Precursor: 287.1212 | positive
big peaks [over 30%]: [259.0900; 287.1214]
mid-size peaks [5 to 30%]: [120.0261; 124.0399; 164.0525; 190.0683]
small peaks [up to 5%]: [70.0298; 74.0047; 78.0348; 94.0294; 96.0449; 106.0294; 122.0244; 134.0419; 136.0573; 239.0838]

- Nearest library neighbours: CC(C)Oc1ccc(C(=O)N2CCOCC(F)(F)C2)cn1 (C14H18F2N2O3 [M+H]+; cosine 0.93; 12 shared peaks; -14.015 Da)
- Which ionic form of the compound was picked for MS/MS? [M+H]+
- Give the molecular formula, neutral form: C13H16F2N2O3
- Identify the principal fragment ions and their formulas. 259.0900 C11H13F2N2O3+; 239.0838 C11H12FN2O3+; 164.0525 C6H8F2NO2+; 134.0419 C5H6F2NO+; 120.0261 C4H4F2NO+
- SMILES: CCOc1ccc(C(=O)N2CCOCC(F)(F)C2)cn1
- Molecule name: 4-(6-ethoxypyridine-3-carbonyl)-6,6-difluoro-1,4-oxazepane
- Which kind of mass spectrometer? Bruker timsTOF Pro 2
- Which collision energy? stepped 20/40/60 eV
- Collision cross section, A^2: 163.2
